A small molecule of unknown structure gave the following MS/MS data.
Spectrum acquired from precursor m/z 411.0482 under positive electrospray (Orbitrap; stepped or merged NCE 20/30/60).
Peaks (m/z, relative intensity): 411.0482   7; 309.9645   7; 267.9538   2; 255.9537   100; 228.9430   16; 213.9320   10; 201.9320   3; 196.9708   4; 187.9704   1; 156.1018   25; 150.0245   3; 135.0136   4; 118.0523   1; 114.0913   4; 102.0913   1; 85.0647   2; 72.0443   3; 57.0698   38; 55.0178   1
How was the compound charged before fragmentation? [M+H]+
What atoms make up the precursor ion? C16H20BrN4O2S+
Q: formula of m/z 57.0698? C4H9+
Characteristic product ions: 57.0698 = butyl cation
Determine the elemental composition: C16H19BrN4O2S
Unsaturation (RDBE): 9
Detected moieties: amide, pyridine, thiazole, aryl bromide
Give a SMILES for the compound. CC(C)(C)C(=O)NCCC(=O)Nc1nc(-c2ccc(Br)cn2)cs1
